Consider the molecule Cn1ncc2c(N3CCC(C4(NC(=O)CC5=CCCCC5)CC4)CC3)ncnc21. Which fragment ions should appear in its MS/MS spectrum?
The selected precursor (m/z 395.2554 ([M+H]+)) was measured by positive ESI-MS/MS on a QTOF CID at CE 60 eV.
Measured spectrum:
79.056 15
91.055 18
93.071 14
95.087 80
124.113 28
133.052 40
150.078 41
162.079 100
176.094 20
188.094 39
214.110 37
226.109 26
228.126 19
230.141 14
256.156 34
273.184 15
